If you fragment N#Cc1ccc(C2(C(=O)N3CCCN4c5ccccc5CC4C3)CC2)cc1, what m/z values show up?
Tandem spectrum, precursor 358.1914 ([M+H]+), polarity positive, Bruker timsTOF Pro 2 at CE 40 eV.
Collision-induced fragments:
m/z,RA %,Annotation
115.055,21.5,C9H7+
116.052,8.9,C8H6N+
131.075,5.3,C9H9N+
140.051,9.2,C10H6N+
142.066,100.0,C10H8N+
144.082,3.1,C10H10N+
146.098,2.4,C10H12N+
170.062,2.9,C11H8NO+
227.119,2.7,C14H15N2O+
Collision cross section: 177.2
